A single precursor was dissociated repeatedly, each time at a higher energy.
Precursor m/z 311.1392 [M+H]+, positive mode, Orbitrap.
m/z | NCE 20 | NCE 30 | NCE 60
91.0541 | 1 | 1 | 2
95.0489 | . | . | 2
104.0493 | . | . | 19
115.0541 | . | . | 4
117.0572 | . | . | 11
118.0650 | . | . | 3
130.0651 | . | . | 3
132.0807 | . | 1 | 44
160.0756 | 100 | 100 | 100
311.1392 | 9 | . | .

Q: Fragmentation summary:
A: 160.0756 C10H10NO+, 132.0807 C9H10N+, 117.0572 C8H7N+, 104.0493 C7H6N+
Q: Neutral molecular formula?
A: C18H18N2O3
Q: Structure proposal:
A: O=C(COc1ccccc1)NC1CC(=O)N(c2ccccc2)C1
